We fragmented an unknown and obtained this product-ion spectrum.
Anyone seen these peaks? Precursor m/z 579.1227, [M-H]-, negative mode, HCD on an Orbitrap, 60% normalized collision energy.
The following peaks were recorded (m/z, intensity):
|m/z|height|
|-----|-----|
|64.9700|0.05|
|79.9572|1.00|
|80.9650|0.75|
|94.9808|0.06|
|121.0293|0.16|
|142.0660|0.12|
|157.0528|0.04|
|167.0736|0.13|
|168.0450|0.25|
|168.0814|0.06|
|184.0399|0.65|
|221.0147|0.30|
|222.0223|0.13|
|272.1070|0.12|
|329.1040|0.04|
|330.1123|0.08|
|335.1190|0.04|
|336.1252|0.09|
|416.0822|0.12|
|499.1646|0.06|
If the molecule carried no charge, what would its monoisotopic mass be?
580.1304
Proposed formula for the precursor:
C32H23N2O7S-
For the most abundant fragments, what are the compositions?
272.1070 C19H14NO-; 222.0223 C10H8NO3S-; 221.0147 C10H7NO3S-; 168.0450 C11H6NO-; 142.0660 C10H8N-; 121.0293 C7H5O2-; 80.9650 HO3S-; 79.9572 O3S-
Looking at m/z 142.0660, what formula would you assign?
C10H8N-
m/z 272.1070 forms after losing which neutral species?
C13H9NO6S
Any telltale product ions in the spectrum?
79.9572 = SO3 radical anion
Chemical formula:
C32H24N2O7S
Q: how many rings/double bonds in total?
22
Can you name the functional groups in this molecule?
ester, amide, methoxy, sulfonic acid, benzene ring
Can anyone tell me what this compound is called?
DRI-C21045
Structure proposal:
COC(=O)c1ccc(C(=O)Nc2ccc(-c3ccc(C(=O)Nc4cccc5cccc(S(=O)(=O)O)c45)cc3)cc2)cc1
